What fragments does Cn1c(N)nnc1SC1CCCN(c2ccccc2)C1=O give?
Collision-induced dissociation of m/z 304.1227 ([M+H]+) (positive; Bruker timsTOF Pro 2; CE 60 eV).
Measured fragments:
mz	abundance	assignment
77.0393	0.28	C6H5+
99.0670	0.32	C3H7N4+
104.0499	0.22	C7H6N+
106.0656	0.15	C7H8N+
144.0812	0.18	C10H10N+
146.0968	0.40	C10H12N+
174.0916	0.19	C11H12NO+
178.0690	1.00	C10H12NS+
